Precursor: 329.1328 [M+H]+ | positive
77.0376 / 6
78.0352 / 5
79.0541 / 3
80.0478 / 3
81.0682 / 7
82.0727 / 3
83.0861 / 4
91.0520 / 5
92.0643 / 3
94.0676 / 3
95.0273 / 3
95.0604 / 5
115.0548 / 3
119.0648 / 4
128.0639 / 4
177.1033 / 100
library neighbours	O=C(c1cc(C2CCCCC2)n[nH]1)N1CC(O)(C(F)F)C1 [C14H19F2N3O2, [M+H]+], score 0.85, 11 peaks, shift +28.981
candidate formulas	C13H15F3N6O (-1.3 ppm), C9H21ClN6O5 (-2.0 ppm), C9H22FN6O2PS (+2.6 ppm), C10H25ClN6S2 (-4.7 ppm), C10H17ClN10O (-6.1 ppm); 59 CHNOPSFCl formulas within 10 ppm
formula	C13H15F3N6O
groups	amide, pyrazole, trifluoromethyl
smiles	O=C(Nc1nnc(C(F)(F)F)[nH]1)c1cc(C2CCCCC2)n[nH]1
instrument	Bruker timsTOF Pro 2
collision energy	60 eV
ccs	179.7
